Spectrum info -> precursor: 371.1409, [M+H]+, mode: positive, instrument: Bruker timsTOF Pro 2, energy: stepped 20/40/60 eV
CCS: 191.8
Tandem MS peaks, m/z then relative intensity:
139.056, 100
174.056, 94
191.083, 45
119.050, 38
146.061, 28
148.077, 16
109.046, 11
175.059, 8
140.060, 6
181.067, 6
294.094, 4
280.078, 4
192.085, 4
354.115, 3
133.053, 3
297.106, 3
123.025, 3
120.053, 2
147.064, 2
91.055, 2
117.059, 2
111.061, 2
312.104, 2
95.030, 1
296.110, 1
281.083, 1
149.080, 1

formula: C20H19FN2O4
smiles: COC(=O)CC(NC(=O)c1cc2ccc(OC)cc2[nH]1)c1ccc(F)cc1
